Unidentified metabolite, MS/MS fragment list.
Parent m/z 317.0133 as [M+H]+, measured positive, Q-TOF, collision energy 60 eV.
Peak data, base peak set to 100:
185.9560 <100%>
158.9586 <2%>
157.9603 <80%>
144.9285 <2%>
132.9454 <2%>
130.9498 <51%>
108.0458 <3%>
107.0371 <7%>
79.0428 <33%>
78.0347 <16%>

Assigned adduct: [M+H]+. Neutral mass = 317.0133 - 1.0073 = 316.0060 Da.
Allowing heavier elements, C11H13BrN2O4 fits at +0.5 ppm (RDBE 6).
Key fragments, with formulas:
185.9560 C6H5BrNO+, loss of C5H9NO3
157.9603 C5H5BrN+, loss of C6H9NO4
107.0371 C6H5NO+, loss of C5H9BrNO3
79.0428 C5H5N+, loss of C6H9BrNO4
78.0347 C5H4N+, loss of C6H10BrNO4
Matched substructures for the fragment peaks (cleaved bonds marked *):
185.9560 *C(=O)c1cc(Br)cn1C
157.9603 *c1cc(Br)cn1C
107.0371 *C(=O)c1cc(*)cn1C
79.0428 *c1cc(*)n(C)c1
Our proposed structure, c1(Br)cc(C(=O)N2CCOC(C(=O)O)C2)n(C)c1, matches the formula C11H13BrN2O4.
